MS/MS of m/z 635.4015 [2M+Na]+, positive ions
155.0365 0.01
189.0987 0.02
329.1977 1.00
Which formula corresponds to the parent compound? C16H26N4O2. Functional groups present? amide, methoxy, tertiary amine, pyrrolidine, pyrazole. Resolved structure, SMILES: COC1CC(C(=O)Nc2cnn(C3CCCC3)c2C)N(C)C1. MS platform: Bruker timsTOF Pro 2. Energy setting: 60 eV. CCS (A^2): 263.2.
